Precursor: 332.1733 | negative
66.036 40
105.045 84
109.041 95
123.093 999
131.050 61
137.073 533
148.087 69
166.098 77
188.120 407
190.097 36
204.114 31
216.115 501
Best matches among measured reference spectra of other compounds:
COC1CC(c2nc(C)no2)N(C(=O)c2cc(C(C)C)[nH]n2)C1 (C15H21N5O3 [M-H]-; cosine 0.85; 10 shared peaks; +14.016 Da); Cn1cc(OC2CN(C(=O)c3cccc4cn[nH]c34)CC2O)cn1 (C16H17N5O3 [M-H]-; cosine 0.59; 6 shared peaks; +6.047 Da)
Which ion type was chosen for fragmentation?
[M-H]-
Mass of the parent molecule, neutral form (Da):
333.1801
Give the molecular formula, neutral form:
C16H23N5O3
Peak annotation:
216.115 C12H14N3O-, 188.120 C11H14N3-, 137.073 C7H9N2O-, 123.093 C7H11N2-, 109.041 C5H5N2O-
Elucidated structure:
COC1CC(c2nc(C)no2)N(C(=O)c2cc(CC(C)C)n[nH]2)C1
Instrument:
Bruker timsTOF Pro 2
CE:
40 eV
Collision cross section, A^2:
189.4
